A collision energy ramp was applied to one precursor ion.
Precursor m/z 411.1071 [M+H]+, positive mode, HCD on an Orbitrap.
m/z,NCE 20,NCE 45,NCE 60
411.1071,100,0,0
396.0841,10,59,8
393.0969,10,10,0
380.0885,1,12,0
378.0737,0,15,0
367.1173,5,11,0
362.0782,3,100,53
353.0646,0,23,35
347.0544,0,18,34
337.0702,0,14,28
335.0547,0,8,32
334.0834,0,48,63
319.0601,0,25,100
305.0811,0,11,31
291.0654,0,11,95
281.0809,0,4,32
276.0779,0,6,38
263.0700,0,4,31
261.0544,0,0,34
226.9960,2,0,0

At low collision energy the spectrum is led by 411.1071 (C22H19O8+); at high energy, 319.0601 (C19H11O5+) takes over.
1. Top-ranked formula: C22H18O8
2. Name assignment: Dehydropodophyllotoxin
3. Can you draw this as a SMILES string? COc1cc(-c2c3c(c(O)c4cc5c(cc24)OCO5)COC3=O)cc(OC)c1OC
